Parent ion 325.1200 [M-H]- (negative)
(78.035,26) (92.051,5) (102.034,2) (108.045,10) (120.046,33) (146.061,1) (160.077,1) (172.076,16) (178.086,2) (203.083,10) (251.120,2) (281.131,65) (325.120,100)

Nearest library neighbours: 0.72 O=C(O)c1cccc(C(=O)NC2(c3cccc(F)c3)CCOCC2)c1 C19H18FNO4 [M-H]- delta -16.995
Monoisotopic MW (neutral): 326.1267
Which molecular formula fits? C18H18N2O4
Precursor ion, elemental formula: C18H17N2O4-
What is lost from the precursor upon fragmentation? CO2 (carbon dioxide) to 281.131
Number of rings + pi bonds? 11
SMILES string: O=C(O)c1cccc(C(=O)NC2CCCOC2c2ccncc2)c1
MS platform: Bruker timsTOF Pro 2
Which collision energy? stepped 20/40/60 eV
Collision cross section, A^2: 186.8
